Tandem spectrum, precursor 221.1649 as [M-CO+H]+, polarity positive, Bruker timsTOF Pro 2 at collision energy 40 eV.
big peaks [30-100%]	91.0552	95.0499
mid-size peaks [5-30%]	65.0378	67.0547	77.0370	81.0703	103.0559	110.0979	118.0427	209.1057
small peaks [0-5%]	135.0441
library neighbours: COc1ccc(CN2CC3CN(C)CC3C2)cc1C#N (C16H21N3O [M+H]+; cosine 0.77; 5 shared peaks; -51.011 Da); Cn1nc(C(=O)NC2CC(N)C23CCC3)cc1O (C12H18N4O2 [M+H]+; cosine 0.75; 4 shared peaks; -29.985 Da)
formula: C14H20N2O2
fragments: 118.0427 C8H6O+; 95.0499 C6H7O+; 91.0552 C7H7+; 81.0703 C6H9+; 67.0547 C5H7+
rdbe: 6
groups: amide; lactam; piperazine
smiles: O=C1CN(C(=O)C2=CCCC2)C2CCCCC2N1
name: 4-(cyclopent-1-ene-1-carbonyl)-decahydroquinoxalin-2-one
